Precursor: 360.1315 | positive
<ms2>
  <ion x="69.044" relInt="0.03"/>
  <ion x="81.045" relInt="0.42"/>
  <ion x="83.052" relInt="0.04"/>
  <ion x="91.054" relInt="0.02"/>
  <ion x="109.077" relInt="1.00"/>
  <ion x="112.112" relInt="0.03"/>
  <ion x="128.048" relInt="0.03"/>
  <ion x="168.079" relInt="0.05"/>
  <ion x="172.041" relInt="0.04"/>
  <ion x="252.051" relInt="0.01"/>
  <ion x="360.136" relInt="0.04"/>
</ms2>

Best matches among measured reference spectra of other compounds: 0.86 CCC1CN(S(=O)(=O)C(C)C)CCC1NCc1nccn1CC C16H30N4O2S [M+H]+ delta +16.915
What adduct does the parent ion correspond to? [M+Na]+
Assigned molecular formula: C19H19N3O3
Precursor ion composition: C19H19N3NaO3+
Output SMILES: CC(Cn1cccn1)OC(=O)c1nc(-c2ccccc2)oc1C1CC1
Instrument: Bruker timsTOF Pro 2
Energy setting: 40 eV
Collision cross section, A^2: 187.5
